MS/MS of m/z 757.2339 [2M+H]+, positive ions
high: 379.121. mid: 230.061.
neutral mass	378.1128
formula	C20H15FN4O3
fragments	230.061 C13H9FNO2+
smiles	O=C(Nc1ccc2[nH]c(=O)[nH]c2c1)c1cccnc1OCc1ccccc1F
instrument	Bruker timsTOF Pro 2
collision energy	20 eV
ccs	236.0
